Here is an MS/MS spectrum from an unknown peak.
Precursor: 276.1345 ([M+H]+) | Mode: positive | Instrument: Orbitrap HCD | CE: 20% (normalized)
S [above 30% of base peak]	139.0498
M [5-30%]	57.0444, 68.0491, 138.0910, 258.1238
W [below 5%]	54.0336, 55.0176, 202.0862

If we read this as [M+H]+, the neutral should be 276.1345 - 1.0073 = 275.1272 Da.
The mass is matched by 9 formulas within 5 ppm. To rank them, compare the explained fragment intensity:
C14H17N3O3 +0.8 ppm, 100%
C9H18ClN7O +4.0 ppm, 100%
C8H18N7O2P +4.6 ppm, 100%
C11H18FN3O4 -3.3 ppm, 97%
Candidate C14H17N3O3 preferred (+0.8 ppm, RDBE 8); candidates such as C9H18ClN7O achieve the same coverage only with more heteroatom kinds.
The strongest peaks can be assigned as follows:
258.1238 C14H16N3O2+, loss of water (H2O)
139.0498 C6H7N2O2+, loss of C8H11NO
138.0910 C8H12NO+, loss of C6H6N2O2
57.0444 C2H5N2+, loss of C12H13NO3
All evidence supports C14H17N3O3 with the connectivity CCc1ccc(O)c(NC(=O)CCc2nc(C)no2)c1.
